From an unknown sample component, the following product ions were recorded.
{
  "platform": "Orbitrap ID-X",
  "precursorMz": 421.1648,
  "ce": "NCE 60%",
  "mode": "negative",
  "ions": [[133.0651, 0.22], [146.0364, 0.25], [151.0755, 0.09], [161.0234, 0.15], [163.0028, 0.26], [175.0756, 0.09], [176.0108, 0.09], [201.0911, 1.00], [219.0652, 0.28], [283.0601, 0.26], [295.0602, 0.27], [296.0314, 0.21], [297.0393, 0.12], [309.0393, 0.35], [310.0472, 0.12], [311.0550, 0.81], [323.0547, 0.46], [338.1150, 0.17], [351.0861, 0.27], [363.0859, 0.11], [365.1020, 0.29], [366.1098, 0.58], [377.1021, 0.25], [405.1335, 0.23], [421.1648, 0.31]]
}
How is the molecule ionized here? [M-H]-
MolecularFormula: C25H26O6
What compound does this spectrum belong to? Epimedokoreanin B
Report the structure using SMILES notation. CC(C)=CCc1cc(-c2cc(=O)c3c(O)cc(O)c(CC=C(C)C)c3o2)cc(O)c1O
